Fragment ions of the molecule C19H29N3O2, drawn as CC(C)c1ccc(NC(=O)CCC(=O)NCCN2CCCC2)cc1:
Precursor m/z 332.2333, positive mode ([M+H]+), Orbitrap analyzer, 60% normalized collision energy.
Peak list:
# over 30%
144.0439, 98.0960, 116.0490
# 5 to 30%
126.0545, 134.0597, 144.0556, 98.0596, 44.0493, 176.0703, 55.0540
# up to 5%
56.0492, 55.0176, 243.1488, 172.1117, 201.1018, 70.0647, 148.0752
